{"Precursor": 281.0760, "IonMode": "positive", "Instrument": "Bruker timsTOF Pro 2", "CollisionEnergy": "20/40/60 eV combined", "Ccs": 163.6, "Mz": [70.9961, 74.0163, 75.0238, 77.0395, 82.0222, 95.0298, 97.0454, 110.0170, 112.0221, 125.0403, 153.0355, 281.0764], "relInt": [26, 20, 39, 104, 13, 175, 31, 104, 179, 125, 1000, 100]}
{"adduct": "[M+H]+", "formula": "C13H13FN2O2S", "smiles": "COc1ccc(C(=O)NCc2csc(C)n2)cc1F"}
